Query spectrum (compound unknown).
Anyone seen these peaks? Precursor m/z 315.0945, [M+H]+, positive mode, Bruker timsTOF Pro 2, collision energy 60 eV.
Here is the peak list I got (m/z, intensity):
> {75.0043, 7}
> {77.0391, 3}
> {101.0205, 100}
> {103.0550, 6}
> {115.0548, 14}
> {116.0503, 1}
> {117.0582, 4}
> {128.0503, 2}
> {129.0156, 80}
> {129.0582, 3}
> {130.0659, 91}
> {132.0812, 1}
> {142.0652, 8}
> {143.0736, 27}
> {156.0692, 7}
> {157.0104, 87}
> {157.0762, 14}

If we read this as [M+H]+, the neutral should be 315.0945 - 1.0073 = 314.0872 Da.
Formula: C17H12F2N2O2, +1.7 ppm, RDBE 12 (one of 63 candidates at 10 ppm).
Assign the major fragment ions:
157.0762 C10H9N2+, loss of C7H4F2O2
157.0104 C7H3F2O2+, loss of C10H10N2
142.0652 C10H8N+, loss of C7H5F2NO2
129.0156 C6H3F2O+, loss of C11H10N2O
101.0205 C5H3F2+, loss of C12H10N2O2
Fragment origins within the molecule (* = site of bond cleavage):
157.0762 *NCc1ccnc2ccccc12
157.0104 *C(=O)c1cc(F)c(O)c(F)c1
142.0652 *Cc1ccnc2ccccc12
129.0156 *c1cc(F)c(O)c(F)c1
We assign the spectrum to 3,5-difluoro-4-hydroxy-N-[(quinolin-4-yl)methyl]benzamide, formula C17H12F2N2O2, SMILES O=C(NCc1ccnc2ccccc12)c1cc(F)c(O)c(F)c1.
